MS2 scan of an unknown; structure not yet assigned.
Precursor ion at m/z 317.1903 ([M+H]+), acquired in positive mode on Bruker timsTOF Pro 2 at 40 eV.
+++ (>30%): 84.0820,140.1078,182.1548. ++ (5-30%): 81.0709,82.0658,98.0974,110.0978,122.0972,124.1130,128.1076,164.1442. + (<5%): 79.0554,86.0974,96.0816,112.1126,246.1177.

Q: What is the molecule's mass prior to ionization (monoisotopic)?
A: 316.1821
Q: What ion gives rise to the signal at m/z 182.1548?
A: C11H20NO+
Q: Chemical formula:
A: C15H28N2O3S
Q: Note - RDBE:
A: 3
Q: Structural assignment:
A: C=CCCC(O)CN1CCC(S(=O)(=O)N2CCCC2)CC1
